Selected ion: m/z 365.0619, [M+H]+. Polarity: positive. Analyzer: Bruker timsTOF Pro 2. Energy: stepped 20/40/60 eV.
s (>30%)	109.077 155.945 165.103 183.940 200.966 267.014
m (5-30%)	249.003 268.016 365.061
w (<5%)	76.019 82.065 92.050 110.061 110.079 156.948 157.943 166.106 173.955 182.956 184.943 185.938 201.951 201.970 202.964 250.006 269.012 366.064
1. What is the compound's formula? C15H17BrN4O2
2. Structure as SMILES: CCc1nc(C2(NC(=O)c3ccc(Br)cn3)CCCC2)no1
